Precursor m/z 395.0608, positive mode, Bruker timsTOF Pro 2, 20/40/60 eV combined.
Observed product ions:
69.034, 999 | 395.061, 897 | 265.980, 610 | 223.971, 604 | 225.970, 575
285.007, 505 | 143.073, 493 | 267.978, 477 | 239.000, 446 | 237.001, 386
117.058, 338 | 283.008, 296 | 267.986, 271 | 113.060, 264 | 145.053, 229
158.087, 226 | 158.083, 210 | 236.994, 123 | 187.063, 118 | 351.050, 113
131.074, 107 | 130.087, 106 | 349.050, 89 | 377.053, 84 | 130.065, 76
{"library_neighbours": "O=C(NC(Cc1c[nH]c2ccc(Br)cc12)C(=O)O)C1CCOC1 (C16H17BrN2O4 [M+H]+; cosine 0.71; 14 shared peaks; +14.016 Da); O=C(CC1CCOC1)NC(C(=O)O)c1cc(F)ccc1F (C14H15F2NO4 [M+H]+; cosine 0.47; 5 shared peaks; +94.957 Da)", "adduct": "[M+H]+", "formula": "C17H19BrN2O4", "fragments": "265.980 C11H9BrNO2+, 237.001 C10H10BrN2+, 143.073 C10H9N+, 117.058 C8H7N+, 69.034 C4H5O+", "rdbe": "9", "smiles": "c1(Br)ccc2[nH]cc(CC(NC(=O)CC3CCOC3)C(=O)O)c2c1"}
